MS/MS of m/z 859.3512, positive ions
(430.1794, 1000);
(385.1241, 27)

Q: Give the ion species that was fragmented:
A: [2M+H]+
Q: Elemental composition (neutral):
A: C22H27N3O4S
Q: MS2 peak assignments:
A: 430.1794 C22H28N3O4S+
Q: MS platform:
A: Bruker timsTOF Pro 2
Q: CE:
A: 40 eV
Q: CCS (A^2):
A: 290.6
